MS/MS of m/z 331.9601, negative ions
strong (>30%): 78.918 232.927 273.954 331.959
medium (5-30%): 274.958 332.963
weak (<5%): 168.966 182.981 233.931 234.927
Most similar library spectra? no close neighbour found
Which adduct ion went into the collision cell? [M-H-H2O]-
Which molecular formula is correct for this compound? C11H14BrNO5S
Main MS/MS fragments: 273.954 C9H9BrNO2S-, 232.927 C7H6BrO2S-, 78.918 Br-
List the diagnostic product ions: 78.918 = bromide
In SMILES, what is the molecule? Cc1cc(Br)cc(S(=O)(=O)NC(CCO)C(=O)O)c1
MS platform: Bruker timsTOF Pro 2
CE: 20/40/60 eV combined
CCS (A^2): 174.3
